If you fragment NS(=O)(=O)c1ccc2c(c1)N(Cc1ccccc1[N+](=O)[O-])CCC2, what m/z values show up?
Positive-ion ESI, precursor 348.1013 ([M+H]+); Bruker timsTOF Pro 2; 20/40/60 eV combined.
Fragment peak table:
212.061	100
211.054	60
348.101	32
136.040	27
130.066	21
132.081	15
131.073	14
250.110	13
267.113	12
117.058	11
78.047	10
249.103	8
223.123	4
147.092	4
221.109	3
Collision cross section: 174.0
